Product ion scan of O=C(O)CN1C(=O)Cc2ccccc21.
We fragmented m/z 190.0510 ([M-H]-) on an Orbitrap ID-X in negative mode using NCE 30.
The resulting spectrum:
above 30% of base peak	116.0500 [C8H6N-]; 146.0603 [C9H8NO-]
5-30%	131.0370 [C8H5NO-]
below 5%	128.0499 [C9H6N-]; 144.0447 [C9H6NO-]
